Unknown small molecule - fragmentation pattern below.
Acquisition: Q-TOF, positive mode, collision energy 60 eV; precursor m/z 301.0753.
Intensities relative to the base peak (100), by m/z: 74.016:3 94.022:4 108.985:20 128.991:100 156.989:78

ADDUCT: [M+H]+
NEUTRAL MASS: 300.0677
PRECURSOR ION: C13H15ClFN2O3+
FRAGMENTS: 128.991 C6H3ClF+; 94.022 C6H3F+; 74.016 C6H2+
FORMULA: C13H14ClFN2O3
RDBE: 7
GROUPS: amide; alcohol; benzene ring; piperidine; aryl fluoride; aryl chloride
SMILES: NC(=O)C1(O)CCCN(C(=O)c2ccc(F)cc2Cl)C1
